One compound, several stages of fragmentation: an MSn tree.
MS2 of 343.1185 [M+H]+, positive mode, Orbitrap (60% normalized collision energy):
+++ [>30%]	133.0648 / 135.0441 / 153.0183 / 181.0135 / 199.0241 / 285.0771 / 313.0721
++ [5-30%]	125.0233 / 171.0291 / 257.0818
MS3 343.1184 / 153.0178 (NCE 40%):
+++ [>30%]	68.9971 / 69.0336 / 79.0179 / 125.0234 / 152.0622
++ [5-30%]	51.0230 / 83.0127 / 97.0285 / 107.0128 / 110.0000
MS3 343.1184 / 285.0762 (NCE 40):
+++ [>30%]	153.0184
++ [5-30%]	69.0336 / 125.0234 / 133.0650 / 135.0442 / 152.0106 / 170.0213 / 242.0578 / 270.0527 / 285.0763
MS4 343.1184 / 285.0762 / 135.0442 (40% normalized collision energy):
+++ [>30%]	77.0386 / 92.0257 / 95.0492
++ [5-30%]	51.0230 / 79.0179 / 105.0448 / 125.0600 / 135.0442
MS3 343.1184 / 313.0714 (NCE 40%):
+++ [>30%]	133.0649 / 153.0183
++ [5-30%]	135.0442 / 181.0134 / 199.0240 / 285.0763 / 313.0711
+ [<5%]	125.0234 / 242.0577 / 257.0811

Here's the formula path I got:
C19H19O6+, minus C3H6O gives C16H13O5+
C19H19O6+, minus C2H6 gives C17H13O6+
- Predicted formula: C19H18O6
- Which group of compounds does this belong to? Flavonoids / O-methylated flavonoids
- Enter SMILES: COc1ccc(-c2cc(=O)c3c(OC)cc(OC)c(OC)c3o2)cc1
- Structure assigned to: 6-Demethoxytangeretin
